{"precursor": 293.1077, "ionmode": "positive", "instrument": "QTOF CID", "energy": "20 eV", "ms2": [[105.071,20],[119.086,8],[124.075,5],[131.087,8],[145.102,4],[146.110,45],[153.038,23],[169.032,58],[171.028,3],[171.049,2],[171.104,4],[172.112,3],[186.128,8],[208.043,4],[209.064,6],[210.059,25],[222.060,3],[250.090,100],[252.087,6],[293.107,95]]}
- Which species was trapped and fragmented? [M+H]+
- Neutral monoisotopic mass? 292.0994
- MolecularFormula: C13H16N4O2S
- How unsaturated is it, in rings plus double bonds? 8
- Deduced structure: Cc1ccc(S(=O)(=O)Cc2nnnn2C2CC2)cc1C
